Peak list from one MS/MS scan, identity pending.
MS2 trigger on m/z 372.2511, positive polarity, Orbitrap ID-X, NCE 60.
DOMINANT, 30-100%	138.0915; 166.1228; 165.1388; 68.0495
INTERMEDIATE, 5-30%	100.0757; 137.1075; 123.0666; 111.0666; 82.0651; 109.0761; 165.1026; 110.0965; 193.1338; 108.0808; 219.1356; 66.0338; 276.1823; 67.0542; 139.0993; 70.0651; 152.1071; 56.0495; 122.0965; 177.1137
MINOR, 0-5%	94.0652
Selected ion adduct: [M+H]+
Elemental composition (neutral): C19H29N7O
Give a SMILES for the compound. Cc1cc(C)n(Cc2nnc(N3CCC(N4CCCCC4=O)CC3)n2C)n1
